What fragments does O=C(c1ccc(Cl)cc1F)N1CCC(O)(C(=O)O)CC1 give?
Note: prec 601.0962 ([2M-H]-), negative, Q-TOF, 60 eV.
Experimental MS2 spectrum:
Minor, ≤ 5 %: 128.9914 220.0775
Major, > 30 %: 171.9969 300.0446
CCS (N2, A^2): 235.9
